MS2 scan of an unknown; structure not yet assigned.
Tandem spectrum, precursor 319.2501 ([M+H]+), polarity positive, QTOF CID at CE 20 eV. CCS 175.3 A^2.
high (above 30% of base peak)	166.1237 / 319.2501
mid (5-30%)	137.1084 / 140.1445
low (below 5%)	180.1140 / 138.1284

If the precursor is [M+H]+, then M = 319.2501 - 1.0073 = 318.2428 Da.
Formula: C18H30N4O, +2.7 ppm, RDBE 6 (one of 8 candidates at 10 ppm).
Assign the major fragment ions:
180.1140 C9H14N3O+, loss of C9H17N
166.1237 C10H16NO+, loss of C8H15N3
140.1445 C9H18N+, loss of C9H13N3O
138.1284 C9H16N+, loss of C9H15N3O
137.1084 C8H13N2+, loss of C10H18N2O
Fragment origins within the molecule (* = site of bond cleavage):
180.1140 *C(=O)NCCc1c(C)nn(C)c1C
166.1237 *C(=O)N1CCCC1C1CCCC1
140.1445 *N1CCCC1C1CCCC1
138.1284 *N1CCCC1C1CCCC1
Confirmed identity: 2-cyclopentyl-N-[2-(1,3,5-trimethyl-1H-pyrazol-4-yl)ethyl]pyrrolidine-1-carboxamide, C18H30N4O, C1(C2CCCN2C(=O)NCCc2c(C)nn(C)c2C)CCCC1
